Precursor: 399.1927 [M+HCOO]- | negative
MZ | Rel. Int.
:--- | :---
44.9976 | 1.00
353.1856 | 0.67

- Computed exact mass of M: 354.1943
- Empirical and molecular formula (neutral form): C21H26N2O3
- Exercise: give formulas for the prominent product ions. 353.1856 C21H25N2O3-, 44.9976 CHO2-
- What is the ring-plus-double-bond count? 10
- Class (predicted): Alkaloids and derivatives / Yohimbine alkaloids
- Assign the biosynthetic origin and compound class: Alkaloids > Tryptophan alkaloids
- Resolved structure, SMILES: OC1CCC2CN3CCc4c([nH]c5ccccc45)C3CC2C1C(=O)OC
- Instrument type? Orbitrap ID-X
- Collision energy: NCE 20
